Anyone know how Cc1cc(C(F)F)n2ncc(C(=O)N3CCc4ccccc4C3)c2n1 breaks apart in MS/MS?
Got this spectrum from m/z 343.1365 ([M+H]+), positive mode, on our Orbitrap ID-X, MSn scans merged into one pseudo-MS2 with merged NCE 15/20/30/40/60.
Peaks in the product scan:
51.023 (9), 71.029 (27), 78.034 (6), 93.008 (8), 98.040 (8), 108.024 (4), 162.046 (5, C8H5FN3+), 190.041 (6, C9H5FN3O+), 200.063 (10), 210.048 (50, C9H6F2N3O+), 228.058 (100), 343.136 (55, C18H17F2N4O+)
